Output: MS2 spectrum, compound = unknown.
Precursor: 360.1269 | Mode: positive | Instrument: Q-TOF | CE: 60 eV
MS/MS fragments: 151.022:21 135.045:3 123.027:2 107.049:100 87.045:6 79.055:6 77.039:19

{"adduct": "[M+H]+", "neutral_mass": "359.1191", "precursor_ion": "C19H22NO4S+", "fragments": "151.022 C8H7OS+, 107.049 C7H7O+, 87.045 C4H7O2+, 79.055 C6H7+, 77.039 C6H5+", "diagnostic_ions": "107.049 = hydroxybenzyl, 77.039 = phenyl", "formula": "C19H21NO4S", "rdbe": "10", "groups": "carboxylic acid, amide, benzene ring, thiophene", "smiles": "O=C(O)CCCOc1ccc(CNC(=O)c2cc3c(s2)CCC3)cc1", "name": "4-{4-[({4H,5H,6H-cyclopenta[b]thiophen-2-yl}formamido)methyl]phenoxy}butanoic acid"}
